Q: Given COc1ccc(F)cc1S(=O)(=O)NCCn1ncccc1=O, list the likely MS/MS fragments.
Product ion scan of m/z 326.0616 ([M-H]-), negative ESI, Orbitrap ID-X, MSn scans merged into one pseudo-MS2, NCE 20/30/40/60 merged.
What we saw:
41.003 | 41 / 49.008 | 2 / 67.019 | 9 / 81.022 | 5 / 95.025 | 100 [C4H3N2O-] / 109.041 | 3 [C5H5N2O-] / 326.061 | 13 [C13H13FN3O4S-]
